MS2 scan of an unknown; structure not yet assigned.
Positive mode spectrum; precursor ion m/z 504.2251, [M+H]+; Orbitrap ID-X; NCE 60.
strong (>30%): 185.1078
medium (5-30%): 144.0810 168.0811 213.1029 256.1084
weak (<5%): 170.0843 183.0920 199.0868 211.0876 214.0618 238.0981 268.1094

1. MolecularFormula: C27H29N5O5
2. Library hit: Scequinadoline I
3. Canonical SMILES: CC(C)C1(O)NC(=O)C(CC2(O)c3ccccc3N3C(=O)C(C)(C)NC32)n2c1nc1ccccc1c2=O
